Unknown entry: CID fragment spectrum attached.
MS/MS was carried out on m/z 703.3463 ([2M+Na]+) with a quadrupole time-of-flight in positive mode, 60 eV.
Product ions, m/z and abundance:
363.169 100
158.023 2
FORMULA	C20H24N2O3
SMILES	COc1ccc(C2CCCCCN2C(=O)Cn2ccccc2=O)cc1
NAME	1-{2-[2-(4-methoxyphenyl)azepan-1-yl]-2-oxoethyl}-1,2-dihydropyridin-2-one
